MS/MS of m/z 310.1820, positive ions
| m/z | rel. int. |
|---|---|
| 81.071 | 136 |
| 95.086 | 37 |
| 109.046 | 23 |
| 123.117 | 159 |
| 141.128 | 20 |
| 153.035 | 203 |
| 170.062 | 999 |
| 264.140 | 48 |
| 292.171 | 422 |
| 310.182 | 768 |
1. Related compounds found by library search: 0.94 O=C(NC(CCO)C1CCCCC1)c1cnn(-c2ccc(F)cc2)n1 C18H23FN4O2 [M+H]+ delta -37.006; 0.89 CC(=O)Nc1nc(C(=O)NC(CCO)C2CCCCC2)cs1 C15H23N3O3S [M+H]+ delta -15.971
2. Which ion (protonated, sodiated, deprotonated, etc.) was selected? [M+H]+
3. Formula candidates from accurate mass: C17H24FNO3 (+2.3 ppm), C11H25FN5O2P (+5.6 ppm), C10H27N7S2 (-7.2 ppm), C10H21F2N7O2 (+7.3 ppm); 19 CHNOPSFCl formulas within 10 ppm
4. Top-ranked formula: C17H24FNO3
5. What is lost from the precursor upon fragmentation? H2O (water) to 292.171
6. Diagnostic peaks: 109.046 = fluorobenzyl
7. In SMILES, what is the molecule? O=C(NC(CCO)C1CCCCC1)c1ccc(CO)c(F)c1
8. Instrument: Bruker timsTOF Pro 2
9. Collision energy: 20 eV
10. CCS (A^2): 177.8
